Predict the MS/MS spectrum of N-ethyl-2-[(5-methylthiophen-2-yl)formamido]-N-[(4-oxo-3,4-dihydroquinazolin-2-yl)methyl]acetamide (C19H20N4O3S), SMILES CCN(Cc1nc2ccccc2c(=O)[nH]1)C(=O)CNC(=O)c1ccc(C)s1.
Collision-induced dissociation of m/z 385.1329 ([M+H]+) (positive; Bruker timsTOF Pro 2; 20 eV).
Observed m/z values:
125.006 6
147.056 4
154.033 3
182.028 10
204.114 100
367.124 8
385.134 11
Ion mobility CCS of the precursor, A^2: 187.7
